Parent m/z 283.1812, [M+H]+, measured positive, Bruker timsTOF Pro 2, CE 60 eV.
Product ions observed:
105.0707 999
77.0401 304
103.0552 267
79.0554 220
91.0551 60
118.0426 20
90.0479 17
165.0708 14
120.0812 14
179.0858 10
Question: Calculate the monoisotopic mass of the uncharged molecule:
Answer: 282.1732
Question: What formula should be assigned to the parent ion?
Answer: C18H23N2O+
Question: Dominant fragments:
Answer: 105.0707 C8H9+; 103.0552 C8H7+; 77.0401 C6H5+
Question: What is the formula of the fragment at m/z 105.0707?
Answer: C8H9+
Question: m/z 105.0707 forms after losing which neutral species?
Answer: C10H14N2O
Question: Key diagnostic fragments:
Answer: 91.0551 = benzyl/tropylium, 77.0401 = phenyl
Question: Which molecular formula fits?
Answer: C18H22N2O
Question: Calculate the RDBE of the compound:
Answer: 9
Question: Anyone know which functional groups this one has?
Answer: amide; primary amine; benzene ring
Question: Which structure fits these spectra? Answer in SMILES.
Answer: Cc1ccccc1CN(C)C(=O)C(CN)c1ccccc1
Question: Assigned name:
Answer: 3-amino-N-methyl-N-[(2-methylphenyl)methyl]-2-phenylpropanamide
